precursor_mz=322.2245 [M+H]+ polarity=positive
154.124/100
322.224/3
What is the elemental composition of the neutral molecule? C16H27N5O2. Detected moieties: tertiary amine; morpholine. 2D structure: C1CCC2C(C1)OCCN2Cc1nnnn1CC1CCOCC1. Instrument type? Bruker timsTOF Pro 2. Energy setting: 20 eV. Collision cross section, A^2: 182.0.
